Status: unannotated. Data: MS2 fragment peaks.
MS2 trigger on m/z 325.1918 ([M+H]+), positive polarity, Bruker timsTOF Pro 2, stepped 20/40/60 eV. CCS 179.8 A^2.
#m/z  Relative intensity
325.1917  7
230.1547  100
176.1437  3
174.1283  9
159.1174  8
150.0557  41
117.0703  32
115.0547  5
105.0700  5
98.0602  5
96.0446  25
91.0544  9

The [M+H]+ assignment implies a neutral mass of 325.1918 - 1.0073 = 324.1845 Da.
27 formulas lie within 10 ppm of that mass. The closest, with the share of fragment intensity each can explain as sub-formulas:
C17H25FN2O3 -1.2 ppm, 100%
C20H24N2O2 +2.3 ppm, 100%
C10H25FN8OS -3.3 ppm, 79%
C13H21FN8O +7.1 ppm, 83%
C17H28N2O2S -8.1 ppm, 100%
Candidate C20H24N2O2 preferred (+2.3 ppm, RDBE 10); candidates such as C17H25FN2O3 achieve the same coverage only with more heteroatom kinds.
Explaining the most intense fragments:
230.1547 C15H20NO+, loss of C5H5NO
174.1283 C12H16N+, loss of C8H9NO2
159.1174 C12H15+, loss of C8H10N2O2
150.0557 C8H8NO2+, loss of C12H17N
117.0703 C9H9+, loss of C11H16N2O2
96.0446 C5H6NO+, loss of C15H19NO
91.0544 C7H7+, loss of C13H18N2O2; benzyl/tropylium
Interpreted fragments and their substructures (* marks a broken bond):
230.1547 *CCC(=O)N1C(C)CC(c2ccccc2)C1C
174.1283 *N1C(C)CC(c2ccccc2)C1C
159.1174 *C(C)CC(c1ccccc1)C(*)C
150.0557 *C(=O)CCn1ccccc1=O
Correct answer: CC1CC(c2ccccc2)C(C)N1C(=O)CCn1ccccc1=O with formula C20H24N2O2
